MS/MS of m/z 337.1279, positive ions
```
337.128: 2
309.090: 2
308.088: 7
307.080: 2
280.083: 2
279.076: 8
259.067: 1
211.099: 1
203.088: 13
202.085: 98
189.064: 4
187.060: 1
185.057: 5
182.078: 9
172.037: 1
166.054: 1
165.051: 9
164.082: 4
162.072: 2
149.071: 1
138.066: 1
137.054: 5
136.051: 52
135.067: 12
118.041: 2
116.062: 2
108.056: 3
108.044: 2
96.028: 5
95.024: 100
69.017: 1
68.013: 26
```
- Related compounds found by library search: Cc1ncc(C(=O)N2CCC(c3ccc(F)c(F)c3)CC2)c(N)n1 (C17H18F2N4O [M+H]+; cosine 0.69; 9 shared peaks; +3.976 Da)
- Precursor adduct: [M+H]+
- Which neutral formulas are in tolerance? C16H15F3N4O (+2.5 ppm), C15H20ClF3N2O (-3.0 ppm), C17H24Cl2F2 (-5.0 ppm), C13H21F5O2S (+7.1 ppm), C15H17FN4O4 (-8.2 ppm); 68 CHNOPSFCl formulas within 10 ppm
- Based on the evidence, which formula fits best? C16H15F3N4O
- Substructures: amide; benzene ring; pyrimidine; trifluoromethyl
- Structure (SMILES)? Cc1ncc(C(=O)NC2(c3cccc(C(F)(F)F)c3)CC2)c(N)n1
- Instrument: Bruker timsTOF Pro 2
- Which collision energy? 40 eV
- CCS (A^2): 178.3
